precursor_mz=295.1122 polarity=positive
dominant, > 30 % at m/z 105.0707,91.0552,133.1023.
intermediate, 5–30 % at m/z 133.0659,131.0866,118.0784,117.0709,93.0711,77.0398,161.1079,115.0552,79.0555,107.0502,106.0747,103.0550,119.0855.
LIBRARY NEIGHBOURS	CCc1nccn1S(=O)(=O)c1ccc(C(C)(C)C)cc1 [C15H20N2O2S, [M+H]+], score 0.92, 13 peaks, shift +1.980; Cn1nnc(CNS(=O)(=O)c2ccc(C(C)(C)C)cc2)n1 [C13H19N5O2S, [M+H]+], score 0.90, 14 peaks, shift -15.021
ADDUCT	[M+H]+
NEUTRAL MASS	294.1038
FORMULA	C14H18N2O3S
FRAGMENTS	133.1023 C10H13+, 131.0866 C10H11+, 118.0784 C9H10+, 117.0709 C9H9+, 107.0502 C7H7O+, 91.0552 C7H7+, 79.0555 C6H7+, 77.0398 C6H5+
SMILES	c1c(S(=O)(=O)n2cccn2)ccc(OC)c1C(C)(C)C
INSTRUMENT	Bruker timsTOF Pro 2
COLLISION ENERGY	40 eV
CCS	167.6
